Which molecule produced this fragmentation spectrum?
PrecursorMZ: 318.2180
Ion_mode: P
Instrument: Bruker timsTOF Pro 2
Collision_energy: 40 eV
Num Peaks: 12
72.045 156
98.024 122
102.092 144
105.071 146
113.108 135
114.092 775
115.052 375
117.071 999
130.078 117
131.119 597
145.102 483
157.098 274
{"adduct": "[M+H]+", "neutral_mass": "317.2103", "fragments": "157.098 C7H13N2O2+, 145.102 C11H13+, 131.119 C6H15N2O+, 117.071 C9H9+, 114.092 C6H12NO+, 105.071 C8H9+, 102.092 C5H12NO+, 72.045 C3H6NO+", "formula": "C18H27N3O2", "smiles": "Cc1ccccc1C1(CNC(=O)NCCC(=O)NC(C)C)CC1"}
